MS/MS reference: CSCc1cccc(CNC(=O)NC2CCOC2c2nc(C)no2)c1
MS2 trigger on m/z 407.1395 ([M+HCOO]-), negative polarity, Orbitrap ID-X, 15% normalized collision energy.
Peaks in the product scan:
{"peaks": [[44.998,999],[209.075,124,"C10H13N2OS-"],[247.090,21,"C13H15N2OS-"],[361.134,271,"C17H21N4O3S-"],[407.140,51]]}
